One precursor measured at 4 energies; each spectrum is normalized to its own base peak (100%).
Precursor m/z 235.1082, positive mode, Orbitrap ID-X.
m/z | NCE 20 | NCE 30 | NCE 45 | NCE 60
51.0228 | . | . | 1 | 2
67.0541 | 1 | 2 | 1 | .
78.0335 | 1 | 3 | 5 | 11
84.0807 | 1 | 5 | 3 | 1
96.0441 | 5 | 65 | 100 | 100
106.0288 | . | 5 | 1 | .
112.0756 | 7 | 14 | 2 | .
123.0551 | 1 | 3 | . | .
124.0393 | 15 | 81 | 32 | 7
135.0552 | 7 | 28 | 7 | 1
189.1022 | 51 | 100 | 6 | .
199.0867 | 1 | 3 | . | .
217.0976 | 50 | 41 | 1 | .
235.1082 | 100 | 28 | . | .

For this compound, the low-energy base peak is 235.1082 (C12H15N2O3+) and the high-energy base peak is 96.0441 (C5H6NO+).
Adduct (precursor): [M+H]+
Major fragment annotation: 217.0976 C12H13N2O2+; 189.1022 C11H13N2O+; 135.0552 C7H7N2O+; 124.0393 C6H6NO2+; 112.0756 C6H10NO+; 96.0441 C5H6NO+; 78.0335 C5H4N+
What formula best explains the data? C12H14N2O3
Predicted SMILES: O=C(O)C1CCN(C(=O)c2ccccn2)CC1
